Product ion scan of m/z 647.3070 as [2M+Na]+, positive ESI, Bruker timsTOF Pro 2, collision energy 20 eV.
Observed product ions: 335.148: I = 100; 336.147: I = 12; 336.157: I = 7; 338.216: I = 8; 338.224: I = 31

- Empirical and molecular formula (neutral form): C17H20N4O2
- What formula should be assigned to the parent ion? C34H40N8NaO4+
- Which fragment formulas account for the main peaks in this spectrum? 335.148 C17H20N4NaO2+
- Elucidated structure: Cc1cc(O)ccc1C(=O)NCc1nnc(C2CC2)n1C1CC1
